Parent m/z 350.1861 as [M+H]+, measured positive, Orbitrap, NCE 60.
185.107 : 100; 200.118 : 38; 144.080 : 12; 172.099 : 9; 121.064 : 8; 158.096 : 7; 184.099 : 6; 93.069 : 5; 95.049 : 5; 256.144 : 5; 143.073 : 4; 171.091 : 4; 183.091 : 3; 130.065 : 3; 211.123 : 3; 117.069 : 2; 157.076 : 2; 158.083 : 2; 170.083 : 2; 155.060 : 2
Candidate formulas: C21H23N3O2 (-0.6 ppm), C13H27N5O4S (+1.3 ppm), C18H24FN3O3 (-3.9 ppm); 19 CHNOPSFCl formulas within 5 ppm. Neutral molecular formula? C21H23N3O2. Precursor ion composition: C21H24N3O2+. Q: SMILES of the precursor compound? c1(-c2cnn(C)c2)ccc(CCNC(=O)C(C)Oc2ccccc2)cc1.
